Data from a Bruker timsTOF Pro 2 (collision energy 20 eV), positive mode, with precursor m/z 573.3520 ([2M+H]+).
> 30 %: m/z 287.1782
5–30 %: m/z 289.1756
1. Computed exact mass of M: 286.1715
2. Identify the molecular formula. C14H26N2O2S
3. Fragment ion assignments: 287.1782 C14H27N2O2S+
